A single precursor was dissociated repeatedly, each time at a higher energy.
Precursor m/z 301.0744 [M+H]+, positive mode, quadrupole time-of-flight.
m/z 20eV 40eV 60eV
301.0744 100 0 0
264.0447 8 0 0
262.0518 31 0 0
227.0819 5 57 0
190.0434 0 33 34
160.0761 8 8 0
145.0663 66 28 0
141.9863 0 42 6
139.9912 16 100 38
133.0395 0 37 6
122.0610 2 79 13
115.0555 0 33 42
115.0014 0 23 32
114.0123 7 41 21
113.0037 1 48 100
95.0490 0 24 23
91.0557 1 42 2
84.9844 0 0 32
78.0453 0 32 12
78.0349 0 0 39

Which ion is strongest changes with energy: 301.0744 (C16H14ClN2O2+) at the low end, 113.0037 (C8HO+) at the high end.
Question: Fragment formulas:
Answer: 262.0518 C13H11ClN2O2+; 227.0819 C13H11N2O2+; 145.0663 C10H9O+; 139.9912 C6H3ClNO+; 133.0395 C7H5N2O+; 122.0610 C7H8NO+; 115.0555 C9H7+; 114.0123 C5H5ClN+
Question: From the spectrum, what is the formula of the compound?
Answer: C16H13ClN2O2
Question: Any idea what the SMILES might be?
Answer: C#CCOc1cccc(CNC(=O)c2ccncc2Cl)c1
